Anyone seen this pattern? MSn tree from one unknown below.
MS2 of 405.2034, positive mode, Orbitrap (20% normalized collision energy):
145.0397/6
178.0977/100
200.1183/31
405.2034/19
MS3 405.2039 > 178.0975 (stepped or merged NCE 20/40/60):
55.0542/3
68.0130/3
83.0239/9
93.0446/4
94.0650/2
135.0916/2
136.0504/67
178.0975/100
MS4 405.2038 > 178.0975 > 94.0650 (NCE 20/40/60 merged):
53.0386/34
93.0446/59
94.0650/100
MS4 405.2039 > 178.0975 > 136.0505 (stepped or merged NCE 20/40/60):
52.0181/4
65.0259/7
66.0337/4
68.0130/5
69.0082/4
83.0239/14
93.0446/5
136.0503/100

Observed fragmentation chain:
C22H25N6O2+ -(C13H13N3O)-> C9H12N3O+ -(C3H6)-> C6H6N3O+
Which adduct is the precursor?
[M+H]+
Assigned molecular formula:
C22H24N6O2
Report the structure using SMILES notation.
Cn1nc2c(c1NC(=O)C(=O)N1CCc3c(cnn3-c3ccccc3)C1)CCCC2
